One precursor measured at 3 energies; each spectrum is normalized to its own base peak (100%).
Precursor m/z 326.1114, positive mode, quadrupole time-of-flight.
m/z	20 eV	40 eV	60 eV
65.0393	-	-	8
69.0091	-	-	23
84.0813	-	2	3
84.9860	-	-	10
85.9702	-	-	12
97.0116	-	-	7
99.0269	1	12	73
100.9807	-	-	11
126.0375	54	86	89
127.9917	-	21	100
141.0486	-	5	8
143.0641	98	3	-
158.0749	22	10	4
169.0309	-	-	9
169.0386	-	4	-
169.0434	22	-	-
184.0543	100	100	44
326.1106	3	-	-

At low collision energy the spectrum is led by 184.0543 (C7H10N3OS+); at high energy, 127.9917 (C3H2N3OS+) takes over.
Identify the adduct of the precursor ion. [M+H]+
Deduce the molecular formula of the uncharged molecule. C13H19N5OS2
SMILES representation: CCc1cnc(CNC(=O)Nc2nnc(C(C)(C)C)s2)s1
